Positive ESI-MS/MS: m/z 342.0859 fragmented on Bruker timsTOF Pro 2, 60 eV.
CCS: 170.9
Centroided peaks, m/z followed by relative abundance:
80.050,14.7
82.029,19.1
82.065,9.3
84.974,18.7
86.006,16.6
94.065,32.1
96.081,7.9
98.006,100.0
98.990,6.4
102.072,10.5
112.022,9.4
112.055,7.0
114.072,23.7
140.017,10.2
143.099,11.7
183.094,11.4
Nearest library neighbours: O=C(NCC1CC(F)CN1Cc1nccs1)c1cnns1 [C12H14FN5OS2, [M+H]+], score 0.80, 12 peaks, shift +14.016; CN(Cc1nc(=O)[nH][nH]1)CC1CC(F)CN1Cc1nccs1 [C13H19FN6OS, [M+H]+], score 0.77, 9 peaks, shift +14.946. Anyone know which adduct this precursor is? [M+H]+. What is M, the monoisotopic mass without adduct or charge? 341.0780. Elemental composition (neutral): C13H16FN5OS2. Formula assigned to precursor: C13H17FN5OS2+. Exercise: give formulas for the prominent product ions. 114.072 C6H9FN+, 98.006 C4H4NS+, 94.065 C6H8N+. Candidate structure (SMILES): CN(CC1CC(F)CN1Cc1nccs1)C(=O)c1cnns1.
